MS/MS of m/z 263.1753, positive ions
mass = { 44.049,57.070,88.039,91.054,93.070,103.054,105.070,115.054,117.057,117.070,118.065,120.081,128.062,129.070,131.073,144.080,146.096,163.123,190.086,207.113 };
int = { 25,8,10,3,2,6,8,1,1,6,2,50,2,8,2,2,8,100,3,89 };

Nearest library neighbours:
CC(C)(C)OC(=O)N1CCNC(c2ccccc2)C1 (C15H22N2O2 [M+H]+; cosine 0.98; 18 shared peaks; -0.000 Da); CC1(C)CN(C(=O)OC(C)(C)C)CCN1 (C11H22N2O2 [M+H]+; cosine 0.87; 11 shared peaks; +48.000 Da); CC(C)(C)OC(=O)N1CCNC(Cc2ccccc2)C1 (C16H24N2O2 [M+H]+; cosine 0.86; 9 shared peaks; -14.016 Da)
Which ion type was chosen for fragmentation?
[M+H]+
Candidate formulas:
C15H22N2O2 (-0.4 ppm), C10H23ClN6 (+2.9 ppm), C8H22N8S (-3.0 ppm), C12H23FN2O3 (-4.8 ppm)
Formula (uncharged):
C15H22N2O2
Best-matching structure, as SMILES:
N1(C(=O)OC(C)(C)C)CCNCC1c1ccccc1
Which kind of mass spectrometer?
Orbitrap ID-X
Which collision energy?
stepped or merged NCE 15/20/60
